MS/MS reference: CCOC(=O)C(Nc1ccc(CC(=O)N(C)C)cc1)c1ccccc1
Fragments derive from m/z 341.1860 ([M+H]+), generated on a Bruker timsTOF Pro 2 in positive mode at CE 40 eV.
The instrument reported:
268.137:13 267.150:14[C17H19N2O+] 222.092:11[C15H12NO+] 194.097:34[C14H12N+] 180.082:67[C13H10N+] 135.081:9[C9H11O+] 135.045:39[C8H7O2+] 107.049:65[C7H7O+] 106.065:100[C7H8N+] 91.054:36[C7H7+] 79.054:35[C6H7+] 77.039:7[C6H5+]
